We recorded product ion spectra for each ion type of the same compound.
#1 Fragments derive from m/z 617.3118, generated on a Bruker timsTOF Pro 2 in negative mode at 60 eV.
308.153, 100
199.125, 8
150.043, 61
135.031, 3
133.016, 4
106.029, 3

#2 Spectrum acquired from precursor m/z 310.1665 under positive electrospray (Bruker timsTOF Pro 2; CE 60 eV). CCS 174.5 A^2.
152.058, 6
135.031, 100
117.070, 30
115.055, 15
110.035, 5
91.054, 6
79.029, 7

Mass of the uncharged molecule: 309.1595 from 617.3118 as [2M-H]-, 309.1592 from 310.1665 as [M+H]+.
What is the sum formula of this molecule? C17H19N5O. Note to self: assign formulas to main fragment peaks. from the [2M-H]- precursor, 308.153 C17H18N5O-, 150.043 C5H4N5O-, 135.031 C5H3N4O-, 133.016 C5HN4O-. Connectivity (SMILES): C1Cc2ccc(C(C)C)cc2C1Nc1nc(=O)c2cn[nH]c2[nH]1.
